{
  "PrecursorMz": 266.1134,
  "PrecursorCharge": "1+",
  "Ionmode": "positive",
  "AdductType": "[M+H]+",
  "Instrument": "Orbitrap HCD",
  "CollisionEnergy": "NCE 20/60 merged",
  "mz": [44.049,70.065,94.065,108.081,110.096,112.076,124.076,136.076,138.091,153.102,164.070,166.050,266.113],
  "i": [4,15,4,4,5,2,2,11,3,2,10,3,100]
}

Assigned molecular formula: C12H15N3O4
Molecular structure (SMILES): CN1CCC2(CC1)C1C(=O)NC(=O)C2C(=O)NC1=O
